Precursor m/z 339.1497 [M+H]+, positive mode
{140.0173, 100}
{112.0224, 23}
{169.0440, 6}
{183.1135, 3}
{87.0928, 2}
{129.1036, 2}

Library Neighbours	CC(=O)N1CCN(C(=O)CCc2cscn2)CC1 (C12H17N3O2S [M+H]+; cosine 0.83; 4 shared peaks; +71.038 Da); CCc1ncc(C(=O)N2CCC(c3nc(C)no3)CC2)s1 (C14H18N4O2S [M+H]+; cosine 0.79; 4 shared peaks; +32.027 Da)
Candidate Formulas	C17H23ClF4 (-0.1 ppm), C15H22N4O3S (+3.4 ppm), C16H23N2O4P (+8.5 ppm); 50 CHNOPSFCl formulas within 10 ppm
Formula	C15H22N4O3S
Precursor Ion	C15H23N4O3S+
Fragments	169.0440 C7H9N2OS+; 140.0173 C6H6NOS+; 112.0224 C5H6NS+
Smiles	CC(=O)N1CCN(C(=O)CCNC(=O)c2sc(C)nc2C)CC1
Instrument	Bruker timsTOF Pro 2
Collision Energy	40 eV
Ccs	180.0
